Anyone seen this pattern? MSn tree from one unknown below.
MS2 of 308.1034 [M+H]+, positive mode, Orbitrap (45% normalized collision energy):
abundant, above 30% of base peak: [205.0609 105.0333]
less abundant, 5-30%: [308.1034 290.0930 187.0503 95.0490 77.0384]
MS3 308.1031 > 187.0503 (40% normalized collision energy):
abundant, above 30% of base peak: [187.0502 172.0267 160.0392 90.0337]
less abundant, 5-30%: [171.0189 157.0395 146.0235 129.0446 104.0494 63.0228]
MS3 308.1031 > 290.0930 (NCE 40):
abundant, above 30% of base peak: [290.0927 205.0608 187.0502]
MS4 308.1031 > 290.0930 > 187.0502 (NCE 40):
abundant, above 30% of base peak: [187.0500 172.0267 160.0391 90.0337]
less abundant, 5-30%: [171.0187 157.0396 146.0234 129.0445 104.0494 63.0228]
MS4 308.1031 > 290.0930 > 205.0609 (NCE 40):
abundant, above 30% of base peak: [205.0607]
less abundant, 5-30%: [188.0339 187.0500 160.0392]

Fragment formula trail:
C17H14N3O3+ -(C7H7NO)-> C10H7N2O2+
C17H14N3O3+ -(H2O)-> C17H12N3O2+ -(C7H5N)-> C10H7N2O2+
{"formula": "C17H13N3O3", "smiles": "Cc1nc(NC(=O)c2ccccc2)nc2cc3c(cc12)OCO3"}
